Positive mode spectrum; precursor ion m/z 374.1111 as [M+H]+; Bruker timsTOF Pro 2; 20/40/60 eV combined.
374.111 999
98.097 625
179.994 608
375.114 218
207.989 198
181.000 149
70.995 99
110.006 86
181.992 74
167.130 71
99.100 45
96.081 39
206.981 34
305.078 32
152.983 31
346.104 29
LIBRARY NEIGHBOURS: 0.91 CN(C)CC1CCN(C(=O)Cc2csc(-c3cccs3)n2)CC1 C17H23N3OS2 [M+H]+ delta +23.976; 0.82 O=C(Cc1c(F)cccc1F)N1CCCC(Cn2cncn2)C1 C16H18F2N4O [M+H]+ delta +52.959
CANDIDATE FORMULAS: C10H21Cl2N7O4 (+1.7 ppm), C17H19N5OS2 (+1.9 ppm), C12H11F4N9O (+4.2 ppm); 115 CHNOPSFCl formulas within 10 ppm
FORMULA: C17H19N5OS2
GROUPS: amide; piperidine; thiophene; thiazole
SMILES: O=C(Cc1csc(-c2cccs2)n1)N1CCC(Cn2ccnn2)CC1
